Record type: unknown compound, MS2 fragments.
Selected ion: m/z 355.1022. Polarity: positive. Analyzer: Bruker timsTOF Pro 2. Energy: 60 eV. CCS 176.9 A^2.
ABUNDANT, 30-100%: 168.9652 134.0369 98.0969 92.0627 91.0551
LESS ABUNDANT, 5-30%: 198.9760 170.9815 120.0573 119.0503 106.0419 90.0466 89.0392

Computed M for [M+H]+: 355.1022 - 1.0073 = 354.0949
Elemental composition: C16H23BrN2O2, +1.8 ppm, RDBE 6.
Fragment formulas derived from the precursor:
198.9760 C8H8BrO+, loss of C8H16N2O
168.9652 C7H6Br+, loss of C9H18N2O2
98.0969 C6H12N+, loss of C10H12BrNO2
92.0627 C7H8+, loss of C9H16BrN2O2
91.0551 C7H7+, loss of C9H17BrN2O2
Fragmentation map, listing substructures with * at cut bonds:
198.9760 *COc1ccc(C)cc1Br
168.9652 *c1ccc(C)cc1Br
92.0627 *c1ccc(C)cc1*
91.0551 *c1ccc(C)cc1*
Solution: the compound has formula C16H23BrN2O2 and SMILES Cc1ccc(OCCC(=O)N2CCC(N)CC2C)c(Br)c1.
